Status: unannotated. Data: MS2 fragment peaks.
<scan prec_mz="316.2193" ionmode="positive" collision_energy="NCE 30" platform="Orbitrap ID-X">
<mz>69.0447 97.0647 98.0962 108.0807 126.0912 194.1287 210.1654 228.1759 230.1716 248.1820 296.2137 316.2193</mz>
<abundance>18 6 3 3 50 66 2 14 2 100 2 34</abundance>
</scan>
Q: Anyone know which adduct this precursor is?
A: [M+H]+
Q: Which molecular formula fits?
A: C16H27F2N3O
Q: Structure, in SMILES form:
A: CCC(F)(F)C(C)(C)CNC1CC(Cn2ccnc2)CC1O
